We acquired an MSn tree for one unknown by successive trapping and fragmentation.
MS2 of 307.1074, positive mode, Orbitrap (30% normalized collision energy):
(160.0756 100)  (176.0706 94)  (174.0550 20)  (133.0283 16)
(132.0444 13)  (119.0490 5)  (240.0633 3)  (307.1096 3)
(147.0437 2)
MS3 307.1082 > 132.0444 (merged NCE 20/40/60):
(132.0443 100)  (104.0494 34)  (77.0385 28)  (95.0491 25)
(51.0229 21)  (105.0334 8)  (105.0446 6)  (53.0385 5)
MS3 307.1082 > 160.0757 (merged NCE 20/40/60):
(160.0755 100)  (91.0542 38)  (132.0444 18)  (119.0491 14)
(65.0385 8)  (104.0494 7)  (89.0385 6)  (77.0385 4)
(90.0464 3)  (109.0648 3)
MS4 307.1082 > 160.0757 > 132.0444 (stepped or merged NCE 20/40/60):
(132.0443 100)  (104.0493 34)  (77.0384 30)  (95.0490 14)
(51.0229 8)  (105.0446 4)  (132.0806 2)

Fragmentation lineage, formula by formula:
C18H15N2O3+ -(C10H9NO2)-> C8H6NO+
C18H15N2O3+ -(C8H5NO2)-> C10H10NO+ -(C2H4)-> C8H6NO+
Question: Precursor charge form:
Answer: [M+H-H2O]+
Question: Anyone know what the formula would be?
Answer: C18H16N2O4
Question: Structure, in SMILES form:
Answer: O=C1c2ccccc2C(O)N1CCN1C(=O)c2ccccc2C1O
Question: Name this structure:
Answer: 2,2'-ethane-1,2-diylbis(3-hydroxy-2,3-dihydro-1H-isoindol-1-one)
